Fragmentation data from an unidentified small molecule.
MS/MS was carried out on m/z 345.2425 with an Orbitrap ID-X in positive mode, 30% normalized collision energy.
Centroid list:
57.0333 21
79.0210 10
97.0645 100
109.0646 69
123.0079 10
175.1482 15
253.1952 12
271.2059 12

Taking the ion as [M+H]+, the neutral mass is 345.2425 - 1.0073 = 344.2352 Da.
With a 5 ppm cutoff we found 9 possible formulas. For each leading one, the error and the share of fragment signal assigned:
C22H32O3 +0.2 ppm, 96%
C16H33N4O2P +3.2 ppm, 92%
C15H29FN6O2 +4.7 ppm, 92%
Since C22H32O3 explains more fragment intensity than any rival, it was chosen (+0.2 ppm, RDBE 7).
Interpretation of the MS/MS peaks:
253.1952 C19H25+, loss of C3H8O3
175.1482 C13H19+, loss of C9H14O3
109.0646 C7H9O+, loss of C15H24O2
97.0645 C6H9O+, loss of C16H24O2
57.0333 C3H5O+, loss of C19H28O2
Taken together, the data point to testosterone propionate (C22H32O3; CCC(=O)OC1CCC2C3CCC4=CC(=O)CCC4(C)C3CCC12C).
Compound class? Steroids and steroid derivatives / Steroid esters
